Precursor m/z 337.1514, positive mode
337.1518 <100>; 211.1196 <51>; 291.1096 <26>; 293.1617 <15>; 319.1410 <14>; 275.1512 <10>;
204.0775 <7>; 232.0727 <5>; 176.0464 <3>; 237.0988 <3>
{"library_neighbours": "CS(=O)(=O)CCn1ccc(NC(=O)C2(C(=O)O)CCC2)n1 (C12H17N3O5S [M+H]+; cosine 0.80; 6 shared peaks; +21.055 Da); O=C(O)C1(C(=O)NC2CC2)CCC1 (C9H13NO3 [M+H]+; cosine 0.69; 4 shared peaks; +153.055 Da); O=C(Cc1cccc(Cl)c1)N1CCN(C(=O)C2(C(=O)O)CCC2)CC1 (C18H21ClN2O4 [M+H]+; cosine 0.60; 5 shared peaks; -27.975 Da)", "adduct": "[M+H]+", "formula": "C15H20N4O5", "fragments": "293.1617 C14H21N4O3+; 291.1096 C13H15N4O4+; 211.1196 C9H15N4O2+", "name": "1-({1-[2-(morpholin-4-yl)-2-oxoethyl]-1H-pyrazol-4-yl}carbamoyl)cyclobutane-1-carboxylic acid", "smiles": "O=C(Cn1cc(NC(=O)C2(C(=O)O)CCC2)cn1)N1CCOCC1", "instrument": "Bruker timsTOF Pro 2", "collision_energy": "20 eV", "ccs": "187.3"}
